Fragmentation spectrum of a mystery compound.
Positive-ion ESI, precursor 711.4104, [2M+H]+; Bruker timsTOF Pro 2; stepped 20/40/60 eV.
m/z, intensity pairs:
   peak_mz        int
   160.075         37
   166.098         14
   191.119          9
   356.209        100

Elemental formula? C19H25N5O2
Predicted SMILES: Cc1n[nH]c(C2CCOC2CN(C)C(=O)c2ccc(C3CC3)nc2C)n1
